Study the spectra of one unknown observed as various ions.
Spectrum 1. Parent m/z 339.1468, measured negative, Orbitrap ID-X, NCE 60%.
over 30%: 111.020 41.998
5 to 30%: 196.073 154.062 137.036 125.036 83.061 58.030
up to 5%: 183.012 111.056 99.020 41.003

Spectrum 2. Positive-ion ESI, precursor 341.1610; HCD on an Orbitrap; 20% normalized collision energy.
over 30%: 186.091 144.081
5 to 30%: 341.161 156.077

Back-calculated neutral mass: 340.1541 from 339.1468 as [M-H]-; 340.1537 from 341.1610 as [M+H]+.
Determine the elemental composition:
C18H20N4O3
Base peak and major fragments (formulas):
from the [M-H]- precursor, 154.062 C6H8N3O2-, 137.036 C6H5N2O2-, 125.036 C5H5N2O2-, 111.020 C4H3N2O2-, 41.998 CNO-
Annotated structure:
Cc1ccc2[nH]cc(CCC(=O)N3CCN4C(=O)NC(=O)C4C3)c2c1
